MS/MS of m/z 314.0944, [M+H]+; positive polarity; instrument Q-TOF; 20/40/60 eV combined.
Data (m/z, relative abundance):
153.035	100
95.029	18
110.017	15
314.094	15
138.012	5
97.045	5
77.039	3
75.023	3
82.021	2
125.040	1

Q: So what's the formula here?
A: C16H12FN3O3
Q: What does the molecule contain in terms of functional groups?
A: amide, methoxy, benzene ring, aryl fluoride
Q: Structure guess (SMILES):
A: C(=O)(Nc1cccc(-c2nnco2)c1)c1cc(F)ccc1OC
